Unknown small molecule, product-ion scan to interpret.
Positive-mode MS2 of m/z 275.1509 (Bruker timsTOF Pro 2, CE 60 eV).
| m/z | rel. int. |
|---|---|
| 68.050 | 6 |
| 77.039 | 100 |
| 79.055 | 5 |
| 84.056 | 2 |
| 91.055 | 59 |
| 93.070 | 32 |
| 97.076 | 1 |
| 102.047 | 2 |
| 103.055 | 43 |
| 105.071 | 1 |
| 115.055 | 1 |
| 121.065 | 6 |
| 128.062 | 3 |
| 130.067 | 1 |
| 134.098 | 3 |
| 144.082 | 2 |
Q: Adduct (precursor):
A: [M+H]+
Q: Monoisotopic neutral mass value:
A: 274.1430
Q: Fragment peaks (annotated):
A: 121.065 C8H9O+; 103.055 C8H7+; 93.070 C7H9+; 91.055 C7H7+; 79.055 C6H7+; 77.039 C6H5+
Q: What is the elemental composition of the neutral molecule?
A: C14H18N4O2
Q: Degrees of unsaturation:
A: 8
Q: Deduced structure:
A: Cc1ccccc1C(C(=O)O)N(C)Cc1cn(C)nn1
